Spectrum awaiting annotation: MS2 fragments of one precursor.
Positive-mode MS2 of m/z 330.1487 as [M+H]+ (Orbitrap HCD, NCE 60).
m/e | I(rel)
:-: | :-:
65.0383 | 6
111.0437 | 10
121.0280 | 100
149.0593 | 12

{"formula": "C19H20FNO3", "smiles": "CCOc1ccc(C(=O)N2CCOC(c3cccc(F)c3)C2)cc1"}
